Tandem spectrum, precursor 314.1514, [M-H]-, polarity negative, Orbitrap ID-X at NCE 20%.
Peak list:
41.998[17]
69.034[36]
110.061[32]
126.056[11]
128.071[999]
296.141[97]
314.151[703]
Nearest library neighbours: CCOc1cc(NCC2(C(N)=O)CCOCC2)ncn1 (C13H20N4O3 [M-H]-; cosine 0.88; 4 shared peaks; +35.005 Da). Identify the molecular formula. C17H21N3O3. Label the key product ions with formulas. 296.141 C17H18N3O2-, 128.071 C6H10NO2-, 110.061 C6H8NO-, 69.034 C4H5O-. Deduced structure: COc1ccc2ccc(NCC3(C(N)=O)CCOCC3)nc2c1.
